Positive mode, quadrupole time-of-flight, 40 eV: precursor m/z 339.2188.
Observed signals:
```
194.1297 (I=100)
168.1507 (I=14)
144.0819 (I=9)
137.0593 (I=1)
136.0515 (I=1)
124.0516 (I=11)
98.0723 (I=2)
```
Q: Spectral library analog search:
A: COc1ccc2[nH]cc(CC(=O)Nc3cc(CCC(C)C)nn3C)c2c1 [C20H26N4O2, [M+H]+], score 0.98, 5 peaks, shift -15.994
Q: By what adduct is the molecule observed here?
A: [M+H]+
Q: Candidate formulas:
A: C12H28ClFN8 (+1.7 ppm), C20H26N4O (+2.5 ppm), C16H34O5S (-3.5 ppm), C15H32FN2O3P (-5.7 ppm), C13H31N4O4P (+9.6 ppm); 24 CHNOPSFCl formulas within 10 ppm
Q: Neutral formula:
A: C20H26N4O
Q: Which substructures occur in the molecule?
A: amide, benzene ring, indole, pyrazole
Q: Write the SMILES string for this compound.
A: Cc1cccc2[nH]cc(CC(=O)Nc3cc(CCC(C)C)nn3C)c12
